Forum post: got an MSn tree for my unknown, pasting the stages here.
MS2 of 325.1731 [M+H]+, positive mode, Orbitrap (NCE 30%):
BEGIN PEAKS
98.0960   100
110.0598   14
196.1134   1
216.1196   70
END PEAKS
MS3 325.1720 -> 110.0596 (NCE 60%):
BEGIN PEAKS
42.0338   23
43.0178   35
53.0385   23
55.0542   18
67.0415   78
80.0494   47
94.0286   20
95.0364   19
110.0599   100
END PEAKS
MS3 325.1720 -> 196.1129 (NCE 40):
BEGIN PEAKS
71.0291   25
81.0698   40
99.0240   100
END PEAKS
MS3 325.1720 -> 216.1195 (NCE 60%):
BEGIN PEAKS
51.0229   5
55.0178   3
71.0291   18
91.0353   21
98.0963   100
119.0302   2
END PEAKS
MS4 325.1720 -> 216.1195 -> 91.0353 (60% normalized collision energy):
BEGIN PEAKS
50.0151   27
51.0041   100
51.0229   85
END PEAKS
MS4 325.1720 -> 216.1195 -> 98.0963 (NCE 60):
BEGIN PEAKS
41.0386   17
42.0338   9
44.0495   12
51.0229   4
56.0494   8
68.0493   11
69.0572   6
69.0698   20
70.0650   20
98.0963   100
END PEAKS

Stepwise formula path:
C17H23F2N2O2+ -(C11H15F2NO)-> C6H8NO+
C17H23F2N2O2+ -(C6H8FNO)-> C11H15FNO+
C17H23F2N2O2+ -(C6H7NO)-> C11H16F2NO+ -(C7H11NO)-> C4H5F2+
C17H23F2N2O2+ -(C6H7NO)-> C11H16F2NO+ -(C5H4F2O)-> C6H12N+
Determine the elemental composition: C17H22F2N2O2. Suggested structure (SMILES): Cc1cnccc1OCC1CCN(C(=O)C2CC(F)(F)C2)CC1.
